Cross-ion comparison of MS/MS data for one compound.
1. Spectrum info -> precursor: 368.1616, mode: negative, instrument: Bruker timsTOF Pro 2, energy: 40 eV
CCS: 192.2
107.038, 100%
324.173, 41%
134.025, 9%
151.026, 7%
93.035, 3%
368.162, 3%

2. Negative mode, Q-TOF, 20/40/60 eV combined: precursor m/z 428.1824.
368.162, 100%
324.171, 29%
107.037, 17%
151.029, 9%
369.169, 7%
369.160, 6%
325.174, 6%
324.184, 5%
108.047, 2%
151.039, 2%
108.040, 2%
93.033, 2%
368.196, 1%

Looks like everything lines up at 369.1689 from 368.1616 as [M-H]-, 369.1685 from 428.1824 as [M+CH3COO]- neutral.
Formula	C20H23N3O4
Fragments	from the [M+CH3COO]- precursor, 368.162 C20H22N3O4-; 324.171 C19H22N3O2-; 107.037 C6H5NO-
Smiles	CN1CCN(C(C(=O)Nc2ccc(O)c(C(=O)O)c2)c2ccccc2)CC1
